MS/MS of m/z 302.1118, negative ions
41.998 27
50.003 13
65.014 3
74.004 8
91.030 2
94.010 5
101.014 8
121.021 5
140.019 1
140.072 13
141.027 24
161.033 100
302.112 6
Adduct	[M-H]-
Neutral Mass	303.1195
Formula	C13H16F3N3O2
Fragments	161.033 C6H4F3N2-, 141.027 C6H3F2N2-, 140.072 C7H10NO2-, 121.021 C6H2FN2-, 101.014 C6HN2-, 74.004 C5N-, 41.998 CNO-
Groups	alcohol; urea; pyridine; trifluoromethyl
Smiles	O=C(Nc1ccc(C(F)(F)F)nc1)NC1(CO)CCCC1
Name	3-[1-(hydroxymethyl)cyclopentyl]-1-[6-(trifluoromethyl)pyridin-3-yl]urea
Instrument	Orbitrap ID-X, MSn scans merged into one pseudo-MS2
Collision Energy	merged NCE 15/20/40/60
